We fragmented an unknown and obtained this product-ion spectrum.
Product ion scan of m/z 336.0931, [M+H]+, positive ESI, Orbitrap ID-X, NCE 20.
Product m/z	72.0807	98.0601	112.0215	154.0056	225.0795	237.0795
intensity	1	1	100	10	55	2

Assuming [M+H]+, subtracting the adduct gives 336.0931 - 1.0073 = 335.0858 Da for the neutral.
Formula: C16H18ClN3OS, -0.3 ppm, RDBE 9 (one of 35 candidates at 5 ppm).
What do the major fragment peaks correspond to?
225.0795 C11H14ClN2O+, loss of C5H5NS
154.0056 C7H5ClNO+, loss of C9H14N2S
112.0215 C5H6NS+, loss of C11H13ClN2O
Suggested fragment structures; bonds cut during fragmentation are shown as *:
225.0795 *Nc1ccc(Cl)cc1C(=O)N1CCCC1
154.0056 *Nc1ccc(Cl)cc1C(*)=O
112.0215 *Cc1cnc(C)s1
Candidate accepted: Cc1ncc(CNc2ccc(Cl)cc2C(=O)N2CCCC2)s1, C16H18ClN3OS.
